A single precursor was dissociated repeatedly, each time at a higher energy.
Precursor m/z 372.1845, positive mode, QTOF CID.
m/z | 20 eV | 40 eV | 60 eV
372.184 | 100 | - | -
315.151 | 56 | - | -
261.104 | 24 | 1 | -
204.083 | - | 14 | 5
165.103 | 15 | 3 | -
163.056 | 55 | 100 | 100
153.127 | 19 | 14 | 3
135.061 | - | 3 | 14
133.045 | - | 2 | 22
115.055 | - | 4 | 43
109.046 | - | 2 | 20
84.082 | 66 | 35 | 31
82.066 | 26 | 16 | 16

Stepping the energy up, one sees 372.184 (C19H23FN5O2+) lose its lead to 163.056 (C10H8FO+).
ADDUCT	[M+H]+
FRAGMENTS	163.056 C10H8FO+, 135.061 C9H8F+, 133.045 C9H6F+, 109.046 C7H6F+, 84.082 C5H10N+, 82.066 C5H8N+
FORMULA	C19H22FN5O2
SMILES	C(=O)(NCc1oc2ccc(F)cc2c1C)c1nnn(C2CCNCC2)c1C
